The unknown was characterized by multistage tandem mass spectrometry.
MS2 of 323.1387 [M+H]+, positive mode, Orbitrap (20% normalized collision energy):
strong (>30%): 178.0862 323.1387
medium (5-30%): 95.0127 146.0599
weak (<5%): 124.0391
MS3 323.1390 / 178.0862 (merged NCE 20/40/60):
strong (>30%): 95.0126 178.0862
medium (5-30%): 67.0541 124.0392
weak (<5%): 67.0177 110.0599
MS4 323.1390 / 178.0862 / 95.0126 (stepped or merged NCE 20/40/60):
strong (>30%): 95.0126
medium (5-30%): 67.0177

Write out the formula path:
C19H19N2O3+, minus C9H7NO gives C10H12NO2+, minus C5H9N gives C5H3O2+
Formula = C19H18N2O3
Smiles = O=C(c1ccoc1)N1CCC(Oc2cccc3cccnc23)CC1
